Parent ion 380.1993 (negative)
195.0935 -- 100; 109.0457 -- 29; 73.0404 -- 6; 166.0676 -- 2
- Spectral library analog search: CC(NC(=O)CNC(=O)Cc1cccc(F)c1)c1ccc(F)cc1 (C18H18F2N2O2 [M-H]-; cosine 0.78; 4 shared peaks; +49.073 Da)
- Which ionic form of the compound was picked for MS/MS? [M+HCOO]-
- Identify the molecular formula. C18H26FN3O2
- Formula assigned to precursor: C19H27FN3O4-
- Output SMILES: CC1CCCCC1NC(=O)NCC(=O)NCCc1ccc(F)cc1
- Instrument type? Bruker timsTOF Pro 2
- Energy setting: 40 eV
- Collision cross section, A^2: 194.2
